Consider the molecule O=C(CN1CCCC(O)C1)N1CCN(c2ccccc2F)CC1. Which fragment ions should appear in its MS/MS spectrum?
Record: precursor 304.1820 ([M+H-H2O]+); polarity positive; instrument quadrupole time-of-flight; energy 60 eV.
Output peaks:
S, > 30 %: 96.081 [C6H10N+]
M, 5–30 %: 65.038 [C5H5+] / 70.065 [C4H8N+] / 77.037 / 77.040 / 79.054 [C6H7+] / 80.050 / 98.096 [C6H12N+] / 135.065
CCS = 176.3
